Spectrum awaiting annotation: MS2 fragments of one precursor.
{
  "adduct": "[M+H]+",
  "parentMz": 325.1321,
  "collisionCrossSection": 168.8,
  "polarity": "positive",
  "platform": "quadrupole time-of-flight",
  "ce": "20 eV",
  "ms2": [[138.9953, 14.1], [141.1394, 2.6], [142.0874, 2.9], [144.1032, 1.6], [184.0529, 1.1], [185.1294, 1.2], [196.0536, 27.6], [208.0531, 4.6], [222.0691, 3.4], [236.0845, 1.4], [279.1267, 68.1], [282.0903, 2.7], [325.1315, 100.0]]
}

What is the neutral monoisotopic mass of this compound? 324.1241. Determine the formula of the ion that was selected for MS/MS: C16H22ClN2O3+. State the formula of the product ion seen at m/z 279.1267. C15H20ClN2O+. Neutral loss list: CH2O2 (formic acid (or H2O + CO)) to 279.1267. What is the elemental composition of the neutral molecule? C16H21ClN2O3. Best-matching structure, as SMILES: C(=O)(c1ccccc1Cl)N1CCCN(C(CC)C(=O)O)CC1.
